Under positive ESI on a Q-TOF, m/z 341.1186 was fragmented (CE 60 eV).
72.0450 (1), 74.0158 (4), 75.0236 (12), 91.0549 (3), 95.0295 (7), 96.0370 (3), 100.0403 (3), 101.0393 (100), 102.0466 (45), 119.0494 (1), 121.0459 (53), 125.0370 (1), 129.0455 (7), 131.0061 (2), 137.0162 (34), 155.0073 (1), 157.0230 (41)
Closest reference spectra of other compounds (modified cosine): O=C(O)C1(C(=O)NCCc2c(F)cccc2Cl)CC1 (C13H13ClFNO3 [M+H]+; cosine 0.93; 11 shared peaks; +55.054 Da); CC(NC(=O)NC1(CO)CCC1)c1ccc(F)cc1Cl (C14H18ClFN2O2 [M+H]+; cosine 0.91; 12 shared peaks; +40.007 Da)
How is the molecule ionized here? [M+H]+
Monoisotopic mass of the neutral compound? 340.1102
MolecularFormula: C15H18ClFN4O2
Molecular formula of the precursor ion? C15H19ClFN4O2+
Top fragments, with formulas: 157.0230 C8H7ClF+, 121.0459 C8H6F+, 95.0295 C6H4F+
Unsaturation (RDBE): 8
Q: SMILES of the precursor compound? N(C)(C)c1noc(CCC(=O)NC(C)c2ccc(F)cc2Cl)n1
